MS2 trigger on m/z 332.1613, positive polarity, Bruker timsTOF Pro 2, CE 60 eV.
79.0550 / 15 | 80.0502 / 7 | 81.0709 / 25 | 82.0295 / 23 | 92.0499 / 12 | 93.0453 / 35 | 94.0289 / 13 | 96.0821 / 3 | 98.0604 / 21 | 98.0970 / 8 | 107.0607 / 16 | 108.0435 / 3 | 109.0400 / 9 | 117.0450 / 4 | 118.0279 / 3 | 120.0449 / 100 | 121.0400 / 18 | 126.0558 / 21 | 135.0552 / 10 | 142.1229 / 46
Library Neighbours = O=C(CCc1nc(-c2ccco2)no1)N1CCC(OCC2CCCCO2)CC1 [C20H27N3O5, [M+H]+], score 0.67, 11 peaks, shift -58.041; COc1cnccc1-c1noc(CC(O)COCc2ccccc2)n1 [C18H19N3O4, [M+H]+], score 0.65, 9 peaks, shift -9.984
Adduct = [M+H]+
Candidate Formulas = C10H27ClN5O3P (+0.1 ppm), C13H28F2NO2PS (-1.9 ppm), C17H21N3O4 (+2.5 ppm), C17H22ClN5 (-7.1 ppm), C14H22F5NO2 (-9.2 ppm); 44 CHNOPSFCl formulas within 10 ppm
Formula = C17H21N3O4
Fragments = 142.1229 C8H16NO+; 120.0449 C7H6NO+; 93.0453 C5H5N2+
Smiles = O=C(CCc1nc(-c2ccco2)no1)N1CCOC2CCCCC21
